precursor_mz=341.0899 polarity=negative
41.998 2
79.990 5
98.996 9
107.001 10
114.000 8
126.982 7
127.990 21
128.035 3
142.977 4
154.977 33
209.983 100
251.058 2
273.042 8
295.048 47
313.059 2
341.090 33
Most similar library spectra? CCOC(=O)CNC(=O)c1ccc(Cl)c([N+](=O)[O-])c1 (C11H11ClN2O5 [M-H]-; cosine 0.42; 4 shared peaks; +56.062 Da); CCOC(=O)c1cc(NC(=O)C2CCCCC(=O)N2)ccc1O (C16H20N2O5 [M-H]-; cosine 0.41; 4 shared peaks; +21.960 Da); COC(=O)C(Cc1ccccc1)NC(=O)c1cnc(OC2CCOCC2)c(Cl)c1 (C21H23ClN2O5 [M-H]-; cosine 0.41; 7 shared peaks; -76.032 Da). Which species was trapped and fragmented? [M-H]-. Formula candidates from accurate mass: C15H19ClN2O5 (-3.1 ppm), C11H15ClF4N6 (-3.2 ppm), C16H22O4S2 (+3.6 ppm), C14H25ClFO2PS (-4.0 ppm), C15H25Cl2FOS (-4.5 ppm); 41 CHNOPSFCl formulas within 5 ppm. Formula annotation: C15H19ClN2O5. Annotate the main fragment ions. 295.048 C13H12ClN2O4-, 209.983 C8H3ClN2O3-, 154.977 C6H2ClNO2-. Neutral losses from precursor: C2H6O (ethanol) to 295.048. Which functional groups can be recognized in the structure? ester, amide, pyridine, aryl chloride. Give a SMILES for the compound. CCOC(=O)CNC(=O)c1cnc(OC2CCOCC2)c(Cl)c1. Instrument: Orbitrap ID-X. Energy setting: stepped or merged NCE 20/30/60.
